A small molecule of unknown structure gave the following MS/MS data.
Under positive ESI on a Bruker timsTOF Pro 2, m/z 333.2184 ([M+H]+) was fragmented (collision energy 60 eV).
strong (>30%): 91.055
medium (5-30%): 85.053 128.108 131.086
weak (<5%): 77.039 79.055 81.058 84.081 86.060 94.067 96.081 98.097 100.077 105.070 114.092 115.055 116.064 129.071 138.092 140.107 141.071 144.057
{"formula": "C19H28N2O3", "smiles": "CC(O)(CCc1ccccc1)C(=O)NCC1CN(C2CC2)CCO1", "name": "N-[(4-cyclopropylmorpholin-2-yl)methyl]-2-hydroxy-2-methyl-4-phenylbutanamide"}
